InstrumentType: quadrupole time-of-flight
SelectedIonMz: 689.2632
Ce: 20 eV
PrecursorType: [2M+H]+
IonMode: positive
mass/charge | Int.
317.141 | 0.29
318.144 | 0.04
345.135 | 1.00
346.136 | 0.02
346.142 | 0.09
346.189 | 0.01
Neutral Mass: 344.1285
Formula: C17H17FN4O3
